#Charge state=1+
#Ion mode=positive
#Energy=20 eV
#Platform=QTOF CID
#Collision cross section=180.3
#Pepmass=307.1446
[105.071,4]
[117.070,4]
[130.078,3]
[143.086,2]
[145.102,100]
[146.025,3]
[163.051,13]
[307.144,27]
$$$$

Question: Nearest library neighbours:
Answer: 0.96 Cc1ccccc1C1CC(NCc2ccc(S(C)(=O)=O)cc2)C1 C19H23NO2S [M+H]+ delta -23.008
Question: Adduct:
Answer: [M+H]+
Question: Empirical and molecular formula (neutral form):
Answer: C19H18N2O2
Question: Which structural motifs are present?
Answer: amide, benzene ring, pyridine, furan
Question: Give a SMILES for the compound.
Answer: c1ccc(C)c(C2CC(NC(=O)c3nccc4occc34)C2)c1
